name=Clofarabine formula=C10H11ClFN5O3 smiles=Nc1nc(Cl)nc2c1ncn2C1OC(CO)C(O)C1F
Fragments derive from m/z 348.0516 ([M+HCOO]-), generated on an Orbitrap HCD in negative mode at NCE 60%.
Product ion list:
DOMINANT, above 30% of base peak | 44.9978
INTERMEDIATE, 5-30% | 132.0312, 168.0077
MINOR, below 5% | 188.0571, 66.0094, 228.0516, 198.0412
